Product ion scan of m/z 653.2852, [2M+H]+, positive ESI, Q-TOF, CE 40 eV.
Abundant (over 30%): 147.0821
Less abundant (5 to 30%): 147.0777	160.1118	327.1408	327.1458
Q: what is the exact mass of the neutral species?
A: 326.1379
Q: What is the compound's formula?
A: C17H18N4O3
Q: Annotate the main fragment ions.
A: 327.1458 C17H19N4O3+; 160.1118 C11H14N+; 147.0821 C10H11O+
Q: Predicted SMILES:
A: CC(C)c1ccc(C(=O)NCCn2cc(C#N)c(=O)[nH]c2=O)cc1
